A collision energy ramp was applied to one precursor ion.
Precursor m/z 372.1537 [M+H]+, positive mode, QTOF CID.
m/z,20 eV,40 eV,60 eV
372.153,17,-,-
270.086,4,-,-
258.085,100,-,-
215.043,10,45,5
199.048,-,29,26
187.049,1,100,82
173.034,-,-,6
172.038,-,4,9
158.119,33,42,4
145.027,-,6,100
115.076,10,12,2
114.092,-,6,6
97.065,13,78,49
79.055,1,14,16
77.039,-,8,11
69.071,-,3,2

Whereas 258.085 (C11H11F3N3O+) is the most intense fragment under gentle conditions, 145.027 (C7H4F3+) prevails under harsh ones.
Q: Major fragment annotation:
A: 258.085 C11H11F3N3O+, 215.043 C9H6F3N2O+, 199.048 C9H6F3N2+, 187.049 C8H6F3N2+, 158.119 C8H16NO2+, 145.027 C7H4F3+, 115.076 C6H11O2+, 97.065 C6H9O+
Q: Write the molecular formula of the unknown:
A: C17H20F3N3O3
Q: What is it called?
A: {4-[methyl({3-[4-(trifluoromethyl)phenyl]-1,2,4-oxadiazol-5-yl}methyl)amino]oxan-4-yl}methanol
Q: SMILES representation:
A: CN(Cc1nc(-c2ccc(C(F)(F)F)cc2)no1)C1(CO)CCOCC1
